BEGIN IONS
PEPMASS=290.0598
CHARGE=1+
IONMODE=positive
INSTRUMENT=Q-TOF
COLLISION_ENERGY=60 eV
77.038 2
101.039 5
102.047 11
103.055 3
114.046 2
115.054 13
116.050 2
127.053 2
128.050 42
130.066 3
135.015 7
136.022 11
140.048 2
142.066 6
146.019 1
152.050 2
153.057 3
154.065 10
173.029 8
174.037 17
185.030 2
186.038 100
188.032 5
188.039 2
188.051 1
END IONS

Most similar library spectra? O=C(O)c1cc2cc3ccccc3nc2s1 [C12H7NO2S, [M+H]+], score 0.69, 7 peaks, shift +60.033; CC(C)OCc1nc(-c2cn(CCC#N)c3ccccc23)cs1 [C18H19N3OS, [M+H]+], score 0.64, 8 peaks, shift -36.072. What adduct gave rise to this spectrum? [M+H]+. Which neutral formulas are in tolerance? C13H11N3O3S (+1.4 ppm), C13H9ClFN5 (-1.8 ppm), C11H13F2N3S2 (+2.2 ppm), C13H14ClF2NS (+7.5 ppm); 50 CHNOPSFCl formulas within 10 ppm. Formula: C13H11N3O3S. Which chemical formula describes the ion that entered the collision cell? C13H12N3O3S+. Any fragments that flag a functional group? 77.038 = phenyl. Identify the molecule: N-methyl-2-[2-(4-nitrophenyl)ethenyl]-1,3-thiazole-5-carboxamide. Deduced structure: CNC(=O)c1cnc(C=Cc2ccc([N+](=O)[O-])cc2)s1.
